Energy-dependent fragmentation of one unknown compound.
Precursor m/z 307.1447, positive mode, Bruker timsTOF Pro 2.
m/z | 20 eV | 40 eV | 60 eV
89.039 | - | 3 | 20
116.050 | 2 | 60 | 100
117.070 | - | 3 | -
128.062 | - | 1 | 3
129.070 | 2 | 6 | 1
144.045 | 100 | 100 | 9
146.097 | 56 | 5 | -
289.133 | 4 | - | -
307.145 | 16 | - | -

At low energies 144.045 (C9H6NO+) dominates the spectrum; 116.050 (C8H6N+) does so at high energies.
Which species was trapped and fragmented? [M+H]+
Formula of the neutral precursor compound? C19H18N2O2
Proposed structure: O=C(c1cccc2cc[nH]c12)N1CCc2ccccc2C1CO
